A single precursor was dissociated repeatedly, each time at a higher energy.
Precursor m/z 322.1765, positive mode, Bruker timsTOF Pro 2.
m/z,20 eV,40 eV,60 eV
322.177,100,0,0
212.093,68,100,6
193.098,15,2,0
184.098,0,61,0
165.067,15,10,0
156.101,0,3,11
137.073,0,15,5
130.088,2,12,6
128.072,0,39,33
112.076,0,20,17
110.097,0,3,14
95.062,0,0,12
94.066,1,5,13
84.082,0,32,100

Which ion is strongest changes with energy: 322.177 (C16H24N3O4+) at the low end, 84.082 (C5H10N+) at the high end.
In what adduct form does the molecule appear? [M+H]+. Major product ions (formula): 193.098 C10H13N2O2+, 184.098 C9H14NO3+, 165.067 C8H9N2O2+, 156.101 C8H14NO2+, 137.073 C7H9N2O+, 130.088 C6H12NO2+, 128.072 C6H10NO2+, 112.076 C6H10NO+. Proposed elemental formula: C16H23N3O4. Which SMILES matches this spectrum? CC1(C(=O)O)CCN(C(=O)CCc2nc(C3CCCC3)no2)C1.
